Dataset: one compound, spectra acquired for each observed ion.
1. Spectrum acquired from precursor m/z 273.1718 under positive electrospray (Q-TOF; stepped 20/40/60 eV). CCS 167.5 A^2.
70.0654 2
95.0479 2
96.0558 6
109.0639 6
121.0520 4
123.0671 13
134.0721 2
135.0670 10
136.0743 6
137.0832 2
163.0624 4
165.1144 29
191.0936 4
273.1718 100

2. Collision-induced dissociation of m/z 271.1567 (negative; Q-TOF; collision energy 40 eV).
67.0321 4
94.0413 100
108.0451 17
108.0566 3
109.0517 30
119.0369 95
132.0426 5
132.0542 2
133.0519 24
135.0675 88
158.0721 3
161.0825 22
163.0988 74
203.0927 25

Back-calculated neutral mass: 272.1645 from 273.1718 as [M+H]+, 272.1640 from 271.1567 as [M-H]-.
1. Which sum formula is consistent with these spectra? C15H20N4O
2. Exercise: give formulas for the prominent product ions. from the [M-H]- precursor, 163.0988 C8H11N4-, 135.0675 C6H7N4-, 119.0369 C5H3N4-, 109.0517 C4H5N4-, 94.0413 C4H4N3-
3. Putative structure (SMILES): C#CCCCCC(=O)Nc1cncnc1N1CCCC1
